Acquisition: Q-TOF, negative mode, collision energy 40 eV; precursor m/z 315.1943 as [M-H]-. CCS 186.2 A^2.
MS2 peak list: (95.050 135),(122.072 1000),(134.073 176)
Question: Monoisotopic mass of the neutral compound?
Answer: 316.2012
Question: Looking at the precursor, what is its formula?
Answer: C16H23N6O-
Question: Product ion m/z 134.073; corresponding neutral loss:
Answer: C9H15N3O
Question: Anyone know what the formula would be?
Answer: C16H24N6O
Question: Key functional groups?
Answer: amide, pyrrolidine, pyrazole
Question: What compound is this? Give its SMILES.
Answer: CCCCn1cc(C(=O)N2CCCC2c2n[nH]c(C)n2)c(C)n1
Question: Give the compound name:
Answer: 3-[(2S)-1-(1-butyl-3-methyl-1H-pyrazole-4-carbonyl)pyrrolidin-2-yl]-5-methyl-1H-1,2,4-triazole
